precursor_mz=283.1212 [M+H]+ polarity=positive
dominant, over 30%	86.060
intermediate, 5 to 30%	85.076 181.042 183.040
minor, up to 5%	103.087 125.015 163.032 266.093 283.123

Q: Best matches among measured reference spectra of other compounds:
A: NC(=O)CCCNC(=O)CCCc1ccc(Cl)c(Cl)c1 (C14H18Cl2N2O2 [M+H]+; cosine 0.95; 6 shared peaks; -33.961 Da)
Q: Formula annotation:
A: C14H19ClN2O2
Q: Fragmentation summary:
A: 181.042 C10H10ClO+, 86.060 C4H8NO+, 85.076 C4H9N2+
Q: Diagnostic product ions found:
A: 125.015 = chlorobenzyl
Q: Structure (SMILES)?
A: NC(=O)CCCNC(=O)CCCc1ccc(Cl)cc1
Q: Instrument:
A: Bruker timsTOF Pro 2
Q: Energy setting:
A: 20 eV
Q: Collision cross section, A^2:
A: 160.2
